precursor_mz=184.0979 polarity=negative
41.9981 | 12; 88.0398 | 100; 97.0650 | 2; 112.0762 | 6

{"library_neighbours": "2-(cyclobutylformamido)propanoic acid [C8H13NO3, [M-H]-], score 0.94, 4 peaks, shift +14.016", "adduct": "[M-H]-", "formula": "C9H15NO3", "diagnostic_ions": "41.9981 = cyanate", "smiles": "CC(NC(=O)C1CCCC1)C(=O)O", "instrument": "Orbitrap ID-X", "collision_energy": "NCE 60%"}
